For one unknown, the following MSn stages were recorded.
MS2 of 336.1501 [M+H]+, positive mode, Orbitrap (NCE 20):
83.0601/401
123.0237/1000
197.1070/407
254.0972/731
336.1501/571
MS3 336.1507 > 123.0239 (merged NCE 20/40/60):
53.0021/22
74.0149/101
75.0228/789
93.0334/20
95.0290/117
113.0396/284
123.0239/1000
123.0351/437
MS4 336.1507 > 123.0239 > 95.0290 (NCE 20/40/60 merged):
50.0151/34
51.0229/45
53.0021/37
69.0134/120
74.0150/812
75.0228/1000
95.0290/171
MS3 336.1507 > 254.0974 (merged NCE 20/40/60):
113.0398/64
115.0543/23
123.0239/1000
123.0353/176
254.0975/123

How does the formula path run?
C20H19FN3O+ -(C13H15N3)-> C7H4FO+ -(CO)-> C6H4F+
C20H19FN3O+ -(C4H6N2)-> C16H13FNO+
formula	C20H18FN3O
smiles	Cn1cc(C2CN(C(=O)c3ccccc3F)Cc3ccccc32)cn1
